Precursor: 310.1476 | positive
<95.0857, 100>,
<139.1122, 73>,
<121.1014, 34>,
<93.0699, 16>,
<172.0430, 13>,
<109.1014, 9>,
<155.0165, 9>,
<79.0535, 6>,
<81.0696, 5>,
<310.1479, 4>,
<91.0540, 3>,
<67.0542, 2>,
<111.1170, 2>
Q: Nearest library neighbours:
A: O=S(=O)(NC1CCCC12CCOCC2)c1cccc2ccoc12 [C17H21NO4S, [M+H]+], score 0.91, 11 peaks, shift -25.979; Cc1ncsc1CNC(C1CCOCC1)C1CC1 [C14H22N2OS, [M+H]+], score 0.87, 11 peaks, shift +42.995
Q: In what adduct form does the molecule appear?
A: [M+H]+
Q: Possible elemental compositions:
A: C16H23NO3S (+1.5 ppm), C16H21ClFN3 (-1.6 ppm), C13H24FNO4S (-2.2 ppm), C11H18F3N5O2 (-3.0 ppm), C9H17F6N5 (+4.9 ppm); 26 CHNOPSFCl formulas within 10 ppm
Q: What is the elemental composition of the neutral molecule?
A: C16H23NO3S
Q: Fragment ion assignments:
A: 139.1122 C9H15O+, 121.1014 C9H13+, 95.0857 C7H11+
Q: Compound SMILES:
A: Cc1cccc(S(=O)(=O)NC2CCCC23CCOCC3)c1
Q: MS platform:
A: Bruker timsTOF Pro 2
Q: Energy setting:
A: 20 eV
Q: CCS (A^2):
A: 167.2
